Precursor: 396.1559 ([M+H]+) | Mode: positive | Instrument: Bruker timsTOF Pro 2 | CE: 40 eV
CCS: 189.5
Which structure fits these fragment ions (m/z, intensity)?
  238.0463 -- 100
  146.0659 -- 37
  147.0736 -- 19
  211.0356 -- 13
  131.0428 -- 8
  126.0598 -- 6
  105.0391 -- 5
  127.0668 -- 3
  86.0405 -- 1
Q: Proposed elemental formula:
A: C19H23F2N3O2S
Q: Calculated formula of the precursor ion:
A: C19H24F2N3O2S+
Q: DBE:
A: 9
Q: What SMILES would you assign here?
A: CCc1ccc(C2=CCN(S(=O)(=O)c3c(C(F)F)c(C)nn3C)CC2)cc1
